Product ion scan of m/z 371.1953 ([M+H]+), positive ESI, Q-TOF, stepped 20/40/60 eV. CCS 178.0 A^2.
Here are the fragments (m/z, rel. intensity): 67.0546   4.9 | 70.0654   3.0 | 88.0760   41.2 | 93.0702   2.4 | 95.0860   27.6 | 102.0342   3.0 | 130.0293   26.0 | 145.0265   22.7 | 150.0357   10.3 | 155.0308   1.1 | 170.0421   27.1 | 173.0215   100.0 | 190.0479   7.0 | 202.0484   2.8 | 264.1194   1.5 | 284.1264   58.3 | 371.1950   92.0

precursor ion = C19H26F3N2O2+
formula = C19H25F3N2O2
groups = amide; tertiary amine; benzene ring; morpholine; trifluoromethyl
smiles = C1CN(C2(CNC(=O)c3ccccc3C(F)(F)F)CCCCC2)CCO1
